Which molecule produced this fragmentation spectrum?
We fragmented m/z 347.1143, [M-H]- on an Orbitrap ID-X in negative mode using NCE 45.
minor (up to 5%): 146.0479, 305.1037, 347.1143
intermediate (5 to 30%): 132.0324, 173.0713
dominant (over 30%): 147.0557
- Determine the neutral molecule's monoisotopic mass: 348.1222
- Calculated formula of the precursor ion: C19H15N4O3-
- Determine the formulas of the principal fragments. 173.0713 C10H9N2O-; 147.0557 C8H7N2O-; 132.0324 C7H4N2O-
- Can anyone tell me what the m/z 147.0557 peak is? C8H7N2O-
- Fragment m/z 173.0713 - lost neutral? C9H6N2O2
- What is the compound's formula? C19H16N4O3
- Anyone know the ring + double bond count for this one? 14
- Substructure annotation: amide, benzene ring, imidazole
- Molecular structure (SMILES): Cc1ccc(NC(=O)c2ccc3[nH]c(=O)n(C)c3c2)cc1-c1ncco1
